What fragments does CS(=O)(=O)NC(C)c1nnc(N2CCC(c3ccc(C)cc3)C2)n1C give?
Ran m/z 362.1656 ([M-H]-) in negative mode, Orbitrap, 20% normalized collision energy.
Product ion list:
Big peaks, over 30%: 362.166
Mid-size peaks, 5 to 30%: 78.985 120.012
Small peaks, up to 5%: 55.030
